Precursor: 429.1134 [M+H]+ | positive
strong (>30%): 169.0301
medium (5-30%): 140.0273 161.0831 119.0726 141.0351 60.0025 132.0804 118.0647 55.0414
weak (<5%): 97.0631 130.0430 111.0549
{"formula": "C21H21ClN4O2S", "precursor_ion": "C21H22ClN4O2S+", "fragments": "141.0351 C5H7N3S+, 140.0273 C5H6N3S+, 119.0726 C8H9N+", "smiles": "Cc1cc(OCc2nnc(SCC(=O)N3CCc4ccccc43)n2C)ccc1Cl", "instrument": "Orbitrap ID-X", "collision_energy": "NCE 60%"}
